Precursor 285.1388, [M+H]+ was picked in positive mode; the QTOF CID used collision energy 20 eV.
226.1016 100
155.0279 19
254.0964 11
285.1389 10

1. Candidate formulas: C10H14F2N8 (+2.0 ppm), C12H20N4O2S (+2.9 ppm), C8H20N4O7 (-5.9 ppm); 26 CHNOPSFCl formulas within 10 ppm
2. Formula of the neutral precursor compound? C12H20N4O2S
3. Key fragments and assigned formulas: 254.0964 C11H16N3O2S+, 226.1016 C10H16N3OS+, 155.0279 C6H7N2OS+
4. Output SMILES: N(C(=O)c1c(C)nsc1NC)C(C(=O)NC)C(C)C
